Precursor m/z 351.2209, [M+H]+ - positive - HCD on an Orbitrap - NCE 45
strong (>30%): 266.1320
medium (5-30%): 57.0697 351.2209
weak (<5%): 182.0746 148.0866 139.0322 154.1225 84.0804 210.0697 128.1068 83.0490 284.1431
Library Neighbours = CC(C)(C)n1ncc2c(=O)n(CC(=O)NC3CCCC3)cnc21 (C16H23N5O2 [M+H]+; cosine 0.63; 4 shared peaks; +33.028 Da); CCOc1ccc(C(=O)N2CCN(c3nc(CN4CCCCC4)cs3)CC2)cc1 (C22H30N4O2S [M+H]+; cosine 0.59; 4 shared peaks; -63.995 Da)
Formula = C18H30N4OS
Fragments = 266.1320 C13H20N3OS+, 182.0746 C8H12N3S+, 57.0697 C4H9+
Smiles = CC(C)(C)C(=O)N1CCN(c2nc(CN3CCCCC3)cs2)CC1
Name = 2,2-DIMETHYL-1-(4-{4-[(PIPERIDIN-1-YL)METHYL]-1,3-THIAZOL-2-YL}PIPERAZIN-1-YL)PROPAN-1-ONE
